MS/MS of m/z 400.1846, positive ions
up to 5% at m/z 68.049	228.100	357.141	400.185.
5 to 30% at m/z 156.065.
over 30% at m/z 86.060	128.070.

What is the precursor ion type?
[M+H]+
So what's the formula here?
C19H24F3N3O3
Annotation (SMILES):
C1C(O)CN(C(C)=O)C1C(=O)NC1CN(CC(F)(F)F)CC1c1ccccc1
Instrument:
Orbitrap ID-X
CE:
NCE 30%
